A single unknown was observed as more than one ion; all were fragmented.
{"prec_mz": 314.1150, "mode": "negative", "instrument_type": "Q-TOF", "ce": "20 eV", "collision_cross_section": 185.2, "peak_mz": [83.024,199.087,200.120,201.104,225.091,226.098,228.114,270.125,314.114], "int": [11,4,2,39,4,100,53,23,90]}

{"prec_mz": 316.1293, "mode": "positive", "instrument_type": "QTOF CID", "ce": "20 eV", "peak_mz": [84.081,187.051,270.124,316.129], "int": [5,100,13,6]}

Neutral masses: 315.1223 from 314.1150 as [M-H]-; 315.1220 from 316.1293 as [M+H]+.
formula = C16H17N3O4
fragments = from the [M+H]+ precursor, 270.124 C15H16N3O2+, 187.051 C10H7N2O2+, 84.081 C5H10N+
smiles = Cc1nc(-c2cccc(C(=O)N3CCCCC3C(=O)O)c2)no1
